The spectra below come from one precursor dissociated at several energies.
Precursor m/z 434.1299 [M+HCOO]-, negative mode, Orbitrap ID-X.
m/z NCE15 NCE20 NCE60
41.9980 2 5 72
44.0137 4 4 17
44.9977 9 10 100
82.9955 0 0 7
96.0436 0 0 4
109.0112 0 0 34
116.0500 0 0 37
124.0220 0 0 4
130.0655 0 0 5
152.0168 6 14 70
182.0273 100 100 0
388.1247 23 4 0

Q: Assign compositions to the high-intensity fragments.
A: 388.1247 C18H19FN5O2S-, 182.0273 C8H8NO2S-, 152.0168 C7H6NOS-, 109.0112 C6H5S-, 44.0137 CH2NO-, 41.9980 CNO-
Q: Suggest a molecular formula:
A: C18H20FN5O2S
Q: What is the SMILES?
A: Cc1c(NC(=O)NC(CCO)c2cccs2)nnn1Cc1ccccc1F
